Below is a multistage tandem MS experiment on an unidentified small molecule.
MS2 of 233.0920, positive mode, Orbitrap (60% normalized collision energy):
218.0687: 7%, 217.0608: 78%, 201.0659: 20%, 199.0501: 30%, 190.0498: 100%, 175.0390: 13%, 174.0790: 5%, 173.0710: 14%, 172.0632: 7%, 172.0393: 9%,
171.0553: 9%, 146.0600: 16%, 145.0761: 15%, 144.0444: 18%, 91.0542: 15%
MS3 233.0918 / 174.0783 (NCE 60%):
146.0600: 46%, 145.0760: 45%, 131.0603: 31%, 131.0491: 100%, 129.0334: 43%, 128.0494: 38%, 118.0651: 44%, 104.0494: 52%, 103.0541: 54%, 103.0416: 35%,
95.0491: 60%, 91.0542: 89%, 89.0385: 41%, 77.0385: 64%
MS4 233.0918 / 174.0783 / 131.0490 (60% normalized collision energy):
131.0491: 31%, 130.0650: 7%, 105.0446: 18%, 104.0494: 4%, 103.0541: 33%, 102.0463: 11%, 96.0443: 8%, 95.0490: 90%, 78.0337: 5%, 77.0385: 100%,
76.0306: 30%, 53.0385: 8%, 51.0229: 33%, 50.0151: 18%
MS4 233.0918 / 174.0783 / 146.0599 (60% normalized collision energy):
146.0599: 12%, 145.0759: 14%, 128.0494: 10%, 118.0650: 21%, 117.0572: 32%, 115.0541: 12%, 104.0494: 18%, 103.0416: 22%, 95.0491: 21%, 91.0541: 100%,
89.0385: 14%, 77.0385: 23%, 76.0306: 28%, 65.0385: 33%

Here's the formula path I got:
C12H13N2O3+, minus C2H3O2 gives C10H10N2O+, minus CH3N2 gives C9H7O+
C12H13N2O3+, minus C2H3O2 gives C10H10N2O+, minus CH2N gives C9H8NO+
Which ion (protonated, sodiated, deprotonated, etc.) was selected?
[M+H]+
Deduce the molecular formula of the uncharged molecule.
C12H12N2O3
What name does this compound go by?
4-methoxy-3-(1-methyl-1H-pyrazol-5-yl)benzoic acid
Enter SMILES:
COc1ccc(C(=O)O)cc1-c1ccnn1C
